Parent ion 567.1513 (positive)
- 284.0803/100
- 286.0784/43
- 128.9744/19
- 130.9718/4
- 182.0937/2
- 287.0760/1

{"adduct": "[2M+H]+", "neutral_mass": "283.0724", "formula": "C12H14ClN3O3", "fragments": "284.0803 C12H15ClN3O3+, 128.9744 C5H2ClO2+", "rdbe": "7", "smiles": "CN1C(=O)NC2CN(C(=O)c3ccoc3Cl)CCC21", "instrument": "Bruker timsTOF Pro 2", "collision_energy": "40 eV", "ccs": "217.1"}
